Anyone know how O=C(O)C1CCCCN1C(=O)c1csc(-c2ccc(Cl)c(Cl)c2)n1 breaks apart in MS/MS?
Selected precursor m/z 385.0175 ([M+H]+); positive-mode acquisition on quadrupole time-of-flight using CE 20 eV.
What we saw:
84.0813 [4]
255.9397 [22]
339.0131 [100]
367.0077 [5]
385.0186 [43]
